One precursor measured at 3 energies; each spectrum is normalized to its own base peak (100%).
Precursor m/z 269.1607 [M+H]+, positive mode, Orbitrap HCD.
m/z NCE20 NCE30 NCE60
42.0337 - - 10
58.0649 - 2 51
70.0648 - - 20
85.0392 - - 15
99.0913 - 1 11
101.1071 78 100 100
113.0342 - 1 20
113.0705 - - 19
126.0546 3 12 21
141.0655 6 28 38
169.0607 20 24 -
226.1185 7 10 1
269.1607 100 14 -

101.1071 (C5H13N2+) becomes the base peak at high energy, while 269.1607 (C12H21N4O3+) holds that role at low energy.
Fragments	226.1185 C10H16N3O3+, 169.0607 C7H9N2O3+, 141.0655 C6H9N2O2+, 126.0546 C6H8NO2+, 113.0705 C5H9N2O+, 113.0342 C4H5N2O2+, 101.1071 C5H13N2+, 99.0913 C5H11N2+
Formula	C12H20N4O3
Smiles	CN1CCN(C(=O)CCCN2C(=O)CNC2=O)CC1
